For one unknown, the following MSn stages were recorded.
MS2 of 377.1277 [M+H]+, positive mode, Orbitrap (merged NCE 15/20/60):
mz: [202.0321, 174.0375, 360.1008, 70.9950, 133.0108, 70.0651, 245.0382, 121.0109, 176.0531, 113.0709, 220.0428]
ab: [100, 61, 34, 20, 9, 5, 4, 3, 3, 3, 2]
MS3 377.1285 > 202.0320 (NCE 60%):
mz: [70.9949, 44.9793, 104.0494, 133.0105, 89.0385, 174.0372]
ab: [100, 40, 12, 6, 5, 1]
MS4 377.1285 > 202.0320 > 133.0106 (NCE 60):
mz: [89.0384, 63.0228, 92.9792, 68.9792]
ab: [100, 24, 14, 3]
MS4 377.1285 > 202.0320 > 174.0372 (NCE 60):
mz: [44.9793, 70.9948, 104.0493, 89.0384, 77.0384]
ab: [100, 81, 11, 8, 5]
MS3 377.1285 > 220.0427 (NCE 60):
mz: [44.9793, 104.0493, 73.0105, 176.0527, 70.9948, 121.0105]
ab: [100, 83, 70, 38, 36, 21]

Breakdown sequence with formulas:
C17H21N4O4S+ -(C6H13N3O3)-> C11H8NOS+ -(CO)-> C10H8NS+
Q: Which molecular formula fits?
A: C17H20N4O4S
Q: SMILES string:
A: Cc1nc(-c2ccccc2)sc1C(=O)NC(CCCNC(N)=O)C(=O)O
Q: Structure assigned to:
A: EiM08-03954
